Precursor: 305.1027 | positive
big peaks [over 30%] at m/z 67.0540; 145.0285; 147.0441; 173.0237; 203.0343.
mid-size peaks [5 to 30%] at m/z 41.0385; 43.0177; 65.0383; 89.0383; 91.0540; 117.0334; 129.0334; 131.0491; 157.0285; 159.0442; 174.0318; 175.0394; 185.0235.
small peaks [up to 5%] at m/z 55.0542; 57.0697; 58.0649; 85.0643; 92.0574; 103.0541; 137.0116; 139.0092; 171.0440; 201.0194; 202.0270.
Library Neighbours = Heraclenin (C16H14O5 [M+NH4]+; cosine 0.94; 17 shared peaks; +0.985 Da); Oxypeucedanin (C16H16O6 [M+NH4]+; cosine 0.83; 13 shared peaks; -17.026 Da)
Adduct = [M+H]+
Candidate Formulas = C9H16N6O4S (+0.2 ppm), C13H17FO7 (-1.3 ppm), C16H16O6 (+2.4 ppm), C11H23Cl2FN2S (+3.7 ppm), C10H12N10S (-4.2 ppm); 27 CHNOPSFCl formulas within 5 ppm
Formula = C16H16O6
Class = Coumarins and derivatives / Furanocoumarins
Np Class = Shikimates and Phenylpropanoids > Coumarins
Groups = alcohol, benzene ring, furan
Smiles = CC(C)(O)C(O)COc1c2occc2cc2ccc(=O)oc12
Name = Heraclenol
Reported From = Skimmia laureola, Rhadinothamnus rudis and others
Instrument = Orbitrap ID-X
Collision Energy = NCE 60%
